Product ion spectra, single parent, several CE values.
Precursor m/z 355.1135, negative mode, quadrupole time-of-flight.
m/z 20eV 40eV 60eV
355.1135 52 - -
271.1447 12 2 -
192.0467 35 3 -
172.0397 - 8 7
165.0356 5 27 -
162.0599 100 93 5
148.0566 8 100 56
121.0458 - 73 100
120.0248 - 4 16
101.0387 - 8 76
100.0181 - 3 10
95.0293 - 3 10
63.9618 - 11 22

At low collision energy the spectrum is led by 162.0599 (C6H12NO2S-); at high energy, 121.0458 (C8H6F-) takes over.
- Which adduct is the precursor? [M-H]-
- Assign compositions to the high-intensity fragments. 192.0467 C10H7FNO2-, 165.0356 C9H6FO2-, 162.0599 C6H12NO2S-, 148.0566 C9H7FN-, 121.0458 C8H6F-, 120.0248 C7H3FN-, 101.0387 C8H5-, 95.0293 CH7N2OS-
- Provide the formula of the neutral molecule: C16H21FN2O4S
- Can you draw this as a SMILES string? C(=O)(O)c1ccc(F)c2c1CN(S(=O)(=O)N1CCCC(C)C1)CC2
